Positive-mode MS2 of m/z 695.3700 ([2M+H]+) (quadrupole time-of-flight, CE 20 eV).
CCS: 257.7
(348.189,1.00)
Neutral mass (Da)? 347.1809. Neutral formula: C19H23F2N3O.
